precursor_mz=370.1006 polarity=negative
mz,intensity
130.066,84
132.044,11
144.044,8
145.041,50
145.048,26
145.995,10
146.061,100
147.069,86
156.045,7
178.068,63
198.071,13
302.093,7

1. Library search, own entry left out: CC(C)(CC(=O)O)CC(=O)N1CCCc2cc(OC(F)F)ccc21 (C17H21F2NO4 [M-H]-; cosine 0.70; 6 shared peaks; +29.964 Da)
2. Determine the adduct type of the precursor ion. [M-H]-
3. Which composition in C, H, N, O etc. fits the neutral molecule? C19H15F2N3O3
4. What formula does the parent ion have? C19H14F2N3O3-
5. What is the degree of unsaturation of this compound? 13
6. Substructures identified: amide, benzene ring
7. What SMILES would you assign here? c1cccc2c(C(=O)N3CCCc4cc(OC(F)F)ccc43)n[nH]c(=O)c12
8. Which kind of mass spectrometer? Bruker timsTOF Pro 2
9. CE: 60 eV
10. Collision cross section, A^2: 197.9
